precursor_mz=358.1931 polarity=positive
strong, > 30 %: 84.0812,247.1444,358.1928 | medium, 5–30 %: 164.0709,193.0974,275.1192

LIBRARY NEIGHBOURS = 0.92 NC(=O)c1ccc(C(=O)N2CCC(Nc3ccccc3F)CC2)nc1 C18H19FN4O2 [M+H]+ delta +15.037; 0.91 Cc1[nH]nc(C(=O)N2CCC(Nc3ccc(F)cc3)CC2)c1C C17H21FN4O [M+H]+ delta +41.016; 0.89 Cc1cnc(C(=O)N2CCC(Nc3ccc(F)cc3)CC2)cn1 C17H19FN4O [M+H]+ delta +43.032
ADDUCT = [M+H]+
CANDIDATE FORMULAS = C22H28ClNO (-0.3 ppm), C20H24FN3O2 (+1.6 ppm), C13H32N3O4PS (+2.0 ppm), C12H28FN5O4S (+3.4 ppm), C12H25F2N5O5 (+9.7 ppm); 48 CHNOPSFCl formulas within 10 ppm
FORMULA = C20H24FN3O2
DIAGNOSTIC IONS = 84.0812 = tetrahydropyridinium (piperidine type)
SMILES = O=C(c1coc(C2CCCC2)n1)N1CCC(Nc2ccc(F)cc2)CC1
NAME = 1-(2-cyclopentyl-1,3-oxazole-4-carbonyl)-N-(4-fluorophenyl)piperidin-4-amine
INSTRUMENT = Bruker timsTOF Pro 2
COLLISION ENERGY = 20 eV
CCS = 188.1
